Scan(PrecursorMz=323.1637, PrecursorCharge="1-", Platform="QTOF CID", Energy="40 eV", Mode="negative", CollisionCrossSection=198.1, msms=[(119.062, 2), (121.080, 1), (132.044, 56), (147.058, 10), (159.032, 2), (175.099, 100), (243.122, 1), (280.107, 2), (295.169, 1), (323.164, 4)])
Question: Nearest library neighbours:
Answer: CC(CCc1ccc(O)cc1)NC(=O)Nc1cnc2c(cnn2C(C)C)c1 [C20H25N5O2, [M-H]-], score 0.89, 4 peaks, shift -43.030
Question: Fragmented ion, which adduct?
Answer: [M-H]-
Question: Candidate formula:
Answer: C17H20N6O
Question: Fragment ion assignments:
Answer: 175.099 C9H11N4-, 147.058 C8H7N2O-, 132.044 C8H6NO-
Question: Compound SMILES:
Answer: CC(C)n1ncc2cc(NC(=O)C3CCn4cncc4C3)cnc21
Question: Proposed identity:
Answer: N-[1-(propan-2-yl)-1H-pyrazolo[3,4-b]pyridin-5-yl]-5H,6H,7H,8H-imidazo[1,5-a]pyridine-7-carboxamide
